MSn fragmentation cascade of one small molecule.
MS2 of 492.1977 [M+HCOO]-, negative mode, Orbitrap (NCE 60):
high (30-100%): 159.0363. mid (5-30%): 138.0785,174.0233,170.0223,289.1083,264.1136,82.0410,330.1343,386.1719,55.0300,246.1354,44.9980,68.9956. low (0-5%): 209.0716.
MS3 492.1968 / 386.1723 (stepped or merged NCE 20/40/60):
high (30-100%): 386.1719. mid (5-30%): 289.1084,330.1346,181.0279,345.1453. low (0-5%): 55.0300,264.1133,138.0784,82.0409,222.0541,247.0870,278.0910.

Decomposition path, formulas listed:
C22H25F3N7O3-, minus CH5F3O2 gives C21H20N7O-
What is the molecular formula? C21H24F3N7O
SMILES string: C1C(Nc2nc(C)nc(NC)n2)CCCC1C(=O)NCc1ccc(C#N)cc1C(F)(F)F
